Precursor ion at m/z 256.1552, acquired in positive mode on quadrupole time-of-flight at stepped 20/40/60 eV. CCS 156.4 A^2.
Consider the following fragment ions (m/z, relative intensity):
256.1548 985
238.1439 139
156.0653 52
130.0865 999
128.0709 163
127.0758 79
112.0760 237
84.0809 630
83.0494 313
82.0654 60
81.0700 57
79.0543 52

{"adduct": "[M+H]+", "formula": "C13H21NO4", "groups": "carboxylic acid; amide; pyrrolidine", "name": "3-methyl-1-[2-(oxan-4-yl)acetyl]pyrrolidine-3-carboxylic acid", "smiles": "O1CCC(CC(=O)N2CCC(C)(C(=O)O)C2)CC1"}
